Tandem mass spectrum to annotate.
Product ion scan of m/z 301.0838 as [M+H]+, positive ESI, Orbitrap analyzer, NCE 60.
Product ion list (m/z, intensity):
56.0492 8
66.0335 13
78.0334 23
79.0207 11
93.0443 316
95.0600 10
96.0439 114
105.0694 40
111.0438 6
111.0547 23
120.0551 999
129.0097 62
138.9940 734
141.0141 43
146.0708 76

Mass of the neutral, [M+H]+ basis: 301.0838 - 1.0073 = 300.0765 Da
Elemental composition C15H13ClN4O (-4.2 ppm, RDBE 11), picked from 28 formulas within 5 ppm.
Explaining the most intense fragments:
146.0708 C8H8N3+, loss of C7H6ClNO
138.9940 C7H4ClO+, loss of C8H10N4
120.0551 C6H6N3+, loss of C9H8ClNO
Which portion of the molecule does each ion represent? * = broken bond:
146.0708 *C(C)c1nnc2ccccn12
138.9940 *C(=O)c1ccc(Cl)cc1
120.0551 *c1nnc2ccccn12
Candidate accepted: CC(NC(=O)c1ccc(Cl)cc1)c1nnc2ccccn12, C15H13ClN4O.
